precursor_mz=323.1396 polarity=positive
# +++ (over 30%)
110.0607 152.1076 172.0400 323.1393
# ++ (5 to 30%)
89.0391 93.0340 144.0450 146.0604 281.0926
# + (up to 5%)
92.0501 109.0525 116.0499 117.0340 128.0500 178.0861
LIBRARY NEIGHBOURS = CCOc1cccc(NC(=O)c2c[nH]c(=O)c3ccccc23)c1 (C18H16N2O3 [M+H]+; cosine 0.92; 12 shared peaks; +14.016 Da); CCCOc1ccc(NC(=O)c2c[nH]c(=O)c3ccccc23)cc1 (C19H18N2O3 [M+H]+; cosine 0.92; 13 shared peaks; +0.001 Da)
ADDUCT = [M+H]+
FORMULA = C19H18N2O3
NAME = 1-oxo-N-(3-propoxyphenyl)-1,2-dihydroisoquinoline-4-carboxamide
SMILES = CCCOc1cccc(NC(=O)c2c[nH]c(=O)c3ccccc23)c1
INSTRUMENT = Bruker timsTOF Pro 2
COLLISION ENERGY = stepped 20/40/60 eV
CCS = 182.6
